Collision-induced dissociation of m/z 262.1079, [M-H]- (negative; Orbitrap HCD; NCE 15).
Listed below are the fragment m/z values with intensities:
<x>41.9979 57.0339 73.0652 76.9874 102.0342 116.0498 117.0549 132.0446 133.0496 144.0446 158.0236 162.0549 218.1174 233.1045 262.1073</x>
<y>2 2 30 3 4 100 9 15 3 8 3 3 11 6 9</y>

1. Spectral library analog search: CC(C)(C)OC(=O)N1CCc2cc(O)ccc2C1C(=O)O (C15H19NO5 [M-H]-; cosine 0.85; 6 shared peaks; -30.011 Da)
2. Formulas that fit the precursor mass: C12H19F2NOS (-1.4 ppm), C14H17NO4 (-2.2 ppm), C9H17F4NO3 (+2.7 ppm), C7H17N7O2S (-4.8 ppm); 9 CHNOPSFCl formulas within 5 ppm
3. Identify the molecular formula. C14H17NO4
4. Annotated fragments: 132.0446 C8H6NO-; 116.0498 C8H6N-; 73.0652 C4H9O-
5. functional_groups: carboxylic acid; carbamate; benzene ring
6. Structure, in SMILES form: CC(C)(C)OC(=O)N1Cc2ccccc2C1C(=O)O
